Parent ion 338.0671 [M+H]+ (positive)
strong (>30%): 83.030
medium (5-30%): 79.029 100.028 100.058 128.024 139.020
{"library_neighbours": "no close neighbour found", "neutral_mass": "337.0596", "formula": "C13H14F3NO4S", "smiles": "CC1(CC(F)F)CN(S(=O)(=O)c2ccc(C(=O)O)cc2F)C1", "instrument": "Bruker timsTOF Pro 2", "collision_energy": "60 eV", "ccs": "166.5"}
